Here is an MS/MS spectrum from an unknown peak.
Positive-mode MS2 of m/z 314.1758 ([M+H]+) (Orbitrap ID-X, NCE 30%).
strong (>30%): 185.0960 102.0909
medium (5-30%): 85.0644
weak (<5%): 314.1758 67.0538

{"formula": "C19H23NO3", "smiles": "COc1ccc2cc(C(C)C(=O)NCC3CCCO3)ccc2c1"}
